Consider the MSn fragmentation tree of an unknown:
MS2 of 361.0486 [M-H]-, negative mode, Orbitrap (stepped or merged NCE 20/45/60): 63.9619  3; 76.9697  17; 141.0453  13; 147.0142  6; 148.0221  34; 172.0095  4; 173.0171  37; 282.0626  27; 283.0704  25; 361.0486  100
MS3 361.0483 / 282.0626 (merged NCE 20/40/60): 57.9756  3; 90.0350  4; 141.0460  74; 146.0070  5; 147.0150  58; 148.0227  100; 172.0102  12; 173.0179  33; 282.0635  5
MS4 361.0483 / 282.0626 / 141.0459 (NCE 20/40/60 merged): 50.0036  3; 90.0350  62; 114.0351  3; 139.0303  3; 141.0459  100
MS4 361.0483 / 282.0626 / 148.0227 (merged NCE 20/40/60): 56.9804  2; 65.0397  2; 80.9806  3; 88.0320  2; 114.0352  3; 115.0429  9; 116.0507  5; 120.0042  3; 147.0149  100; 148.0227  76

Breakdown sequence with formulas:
C17H14FN2O2S2-, minus CH3O2S gives C16H11FN2S-
{"formula": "C17H15FN2O2S2", "smiles": "CS(=O)(=O)Nc1ccc(-c2csc(Cc3ccc(F)cc3)n2)cc1"}
